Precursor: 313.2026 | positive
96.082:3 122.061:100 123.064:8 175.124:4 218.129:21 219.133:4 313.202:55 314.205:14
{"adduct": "[M+H]+", "candidate_formulas": "C18H24N4O (+1.0 ppm), C8H22F2N10O (+2.3 ppm), C11H29N4O4P (+8.6 ppm), C15H28N4OS (-9.8 ppm); 21 CHNOPSFCl formulas within 10 ppm", "formula": "C18H24N4O", "fragments": "218.129 C12H16N3O+, 175.124 C11H15N2+, 122.061 C7H8NO+", "groups": "amide; tertiary amine; pyridine; piperidine", "smiles": "Cc1ccn(C)c1C(=O)NC1CCN(Cc2ccncc2)CC1", "instrument": "Bruker timsTOF Pro 2", "collision_energy": "20 eV", "ccs": "175.7"}
